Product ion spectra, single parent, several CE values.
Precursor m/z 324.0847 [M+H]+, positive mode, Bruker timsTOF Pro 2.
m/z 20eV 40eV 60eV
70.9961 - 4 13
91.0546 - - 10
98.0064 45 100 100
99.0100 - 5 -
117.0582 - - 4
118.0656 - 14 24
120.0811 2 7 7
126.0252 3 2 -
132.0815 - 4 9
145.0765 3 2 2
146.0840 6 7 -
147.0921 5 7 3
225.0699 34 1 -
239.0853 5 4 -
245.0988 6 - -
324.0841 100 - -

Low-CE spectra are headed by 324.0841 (C14H18N3O2S2+); high-CE spectra are headed by 98.0064 (C4H4NS+).
Question: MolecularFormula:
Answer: C14H17N3O2S2
Question: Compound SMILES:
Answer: CS(=O)(=O)N1CCN(Cc2cncs2)Cc2ccccc21
